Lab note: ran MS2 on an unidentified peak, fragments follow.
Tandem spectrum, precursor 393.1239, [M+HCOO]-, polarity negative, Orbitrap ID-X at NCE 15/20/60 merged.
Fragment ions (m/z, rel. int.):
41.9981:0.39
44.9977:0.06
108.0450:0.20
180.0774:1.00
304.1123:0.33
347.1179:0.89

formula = C16H20N4O3S
smiles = CC(Cc1ccsc1)NC(=O)NCc1cn(C2CC2)c(=O)[nH]c1=O
